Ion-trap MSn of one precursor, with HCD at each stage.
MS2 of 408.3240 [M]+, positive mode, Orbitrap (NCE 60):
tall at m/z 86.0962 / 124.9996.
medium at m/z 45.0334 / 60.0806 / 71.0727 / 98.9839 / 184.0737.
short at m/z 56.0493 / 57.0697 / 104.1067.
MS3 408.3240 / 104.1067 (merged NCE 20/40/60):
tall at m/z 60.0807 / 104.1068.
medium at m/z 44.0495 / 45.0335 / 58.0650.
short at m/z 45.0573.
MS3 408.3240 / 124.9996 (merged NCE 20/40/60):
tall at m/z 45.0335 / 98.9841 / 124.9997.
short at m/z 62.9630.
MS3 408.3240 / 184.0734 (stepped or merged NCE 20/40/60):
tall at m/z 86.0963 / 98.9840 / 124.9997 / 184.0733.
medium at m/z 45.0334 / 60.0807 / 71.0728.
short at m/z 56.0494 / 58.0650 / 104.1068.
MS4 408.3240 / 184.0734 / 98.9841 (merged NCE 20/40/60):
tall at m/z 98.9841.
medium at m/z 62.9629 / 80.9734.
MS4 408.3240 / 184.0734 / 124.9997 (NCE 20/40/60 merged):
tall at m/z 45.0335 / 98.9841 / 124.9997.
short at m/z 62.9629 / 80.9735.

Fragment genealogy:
C21H47NO4P+, minus C16H33O3P gives C5H14NO+
C21H47NO4P+, minus C19H41N gives C2H6O4P+
C21H47NO4P+, minus C16H32 gives C5H15NO4P+, minus C5H11N gives H4O4P+
C21H47NO4P+, minus C16H32 gives C5H15NO4P+, minus C3H9N gives C2H6O4P+
- What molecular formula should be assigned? C21H47NO4P+
- What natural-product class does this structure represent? Fatty acids / Glycerophospholipids
- Substance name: Miltefosine
- Structure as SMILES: C(CCCCCCCCCCC)CCCCOP(=O)(O)OCC[N+](C)(C)C
- Documented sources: Xenorhabdus nematophila, Carica papaya
